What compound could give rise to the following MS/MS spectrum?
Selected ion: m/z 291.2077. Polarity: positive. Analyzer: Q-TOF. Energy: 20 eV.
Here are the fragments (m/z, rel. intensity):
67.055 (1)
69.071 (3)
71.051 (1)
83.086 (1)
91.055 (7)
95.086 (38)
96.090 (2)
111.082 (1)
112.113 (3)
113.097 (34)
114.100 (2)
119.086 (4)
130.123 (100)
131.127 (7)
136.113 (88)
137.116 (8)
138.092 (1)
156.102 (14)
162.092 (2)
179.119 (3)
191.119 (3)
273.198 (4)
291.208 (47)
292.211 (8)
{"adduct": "[M+H]+", "neutral_mass": "290.1994", "fragments": "136.113 C9H14N+; 130.123 C7H16NO+; 95.086 C7H11+", "formula": "C17H26N2O2", "smiles": "CC1CC(CNC(=O)NCCCc2ccccc2)CCO1"}
